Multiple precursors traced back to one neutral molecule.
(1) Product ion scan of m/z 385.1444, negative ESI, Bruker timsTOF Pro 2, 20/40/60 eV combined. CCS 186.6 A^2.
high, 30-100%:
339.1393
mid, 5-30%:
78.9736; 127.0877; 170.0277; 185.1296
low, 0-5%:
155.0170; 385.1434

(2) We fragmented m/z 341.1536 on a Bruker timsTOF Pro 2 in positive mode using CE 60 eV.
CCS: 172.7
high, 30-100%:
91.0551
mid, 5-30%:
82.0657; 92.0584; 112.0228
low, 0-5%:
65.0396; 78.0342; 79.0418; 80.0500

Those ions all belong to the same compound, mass 340.1462 from 385.1444 as [M+HCOO]-; 340.1463 from 341.1536 as [M+H]+.
1. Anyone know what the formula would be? C16H24N2O4S
2. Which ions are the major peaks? from the [M+HCOO]- precursor, 339.1393 C16H23N2O4S-; 185.1296 C9H17N2O2-; 170.0277 C7H8NO2S-; 127.0877 C6H11N2O-; 78.9736 HNO2S-
3. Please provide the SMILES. O=C(NCCCO)C1CCN(S(=O)(=O)Cc2ccccc2)CC1
